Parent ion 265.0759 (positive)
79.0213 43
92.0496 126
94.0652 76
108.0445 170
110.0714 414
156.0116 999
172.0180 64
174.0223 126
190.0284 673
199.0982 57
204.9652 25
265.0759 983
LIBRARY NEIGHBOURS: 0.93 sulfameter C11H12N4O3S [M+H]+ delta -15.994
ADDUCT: [M+H]+
FORMULA: C11H12N4O2S
PRECURSOR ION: C11H13N4O2S+
CLASS: Benzenesulfonamides
SMILES: Cc1ccnc(NS(=O)(=O)c2ccc(N)cc2)n1
NAME: sulfamerazine
INSTRUMENT: Orbitrap ID-X
COLLISION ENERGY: NCE 20%
